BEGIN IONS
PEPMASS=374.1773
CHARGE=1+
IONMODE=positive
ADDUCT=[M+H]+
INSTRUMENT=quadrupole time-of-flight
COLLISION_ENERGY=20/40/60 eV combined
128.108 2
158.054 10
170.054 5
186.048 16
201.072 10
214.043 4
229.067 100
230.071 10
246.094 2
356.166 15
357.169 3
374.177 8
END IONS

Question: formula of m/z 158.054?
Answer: C11H7F+
Question: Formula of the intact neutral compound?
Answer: C21H24FNO4
Question: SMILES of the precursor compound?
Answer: COc1ccc(-c2ccc(C(=O)NCC(O)C3CCOCC3)c(F)c2)cc1
